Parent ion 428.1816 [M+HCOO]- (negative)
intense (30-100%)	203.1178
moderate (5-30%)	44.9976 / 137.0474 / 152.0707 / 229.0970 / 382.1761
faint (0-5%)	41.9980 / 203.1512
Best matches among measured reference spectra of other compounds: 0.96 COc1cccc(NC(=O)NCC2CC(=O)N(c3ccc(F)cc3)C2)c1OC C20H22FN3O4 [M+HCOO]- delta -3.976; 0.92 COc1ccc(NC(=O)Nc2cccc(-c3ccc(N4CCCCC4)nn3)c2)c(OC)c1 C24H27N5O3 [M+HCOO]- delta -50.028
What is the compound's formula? C21H25N3O4
Which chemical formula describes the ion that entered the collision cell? C22H26N3O6-
Any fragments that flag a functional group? 41.9980 = cyanate
Key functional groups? lactam; methoxy; urea; benzene ring
SMILES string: COc1ccc(NC(=O)NCC2CC(=O)N(c3ccc(C)cc3)C2)cc1OC
Which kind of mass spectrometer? Orbitrap ID-X
Which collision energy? NCE 20
